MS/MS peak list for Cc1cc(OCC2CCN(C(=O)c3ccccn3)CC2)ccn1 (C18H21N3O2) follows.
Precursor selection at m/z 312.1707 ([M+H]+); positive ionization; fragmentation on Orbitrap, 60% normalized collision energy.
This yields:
78.0334 20 C5H4N+
81.0695 3 C6H9+
96.0440 100 C5H6NO+
106.0284 13 C6H4NO+
110.0597 17 C6H8NO+
124.0389 44
135.0550 3 C7H7N2O+
203.1179 8 C12H15N2O+
